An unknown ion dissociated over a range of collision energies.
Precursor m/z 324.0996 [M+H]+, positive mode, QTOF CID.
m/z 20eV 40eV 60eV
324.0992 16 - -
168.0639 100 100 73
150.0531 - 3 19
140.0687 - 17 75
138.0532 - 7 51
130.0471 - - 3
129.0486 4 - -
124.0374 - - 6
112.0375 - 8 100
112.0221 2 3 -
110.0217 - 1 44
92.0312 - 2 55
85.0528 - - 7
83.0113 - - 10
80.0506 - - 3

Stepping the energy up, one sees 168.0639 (C6H9F3NO+) lose its lead to 112.0375 (C3H5F3N+).
Which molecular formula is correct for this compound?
C12H16F3N3O2S
Structural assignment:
FC(F)(F)CN1CCOCC1C(=O)NC(C)c1nccs1
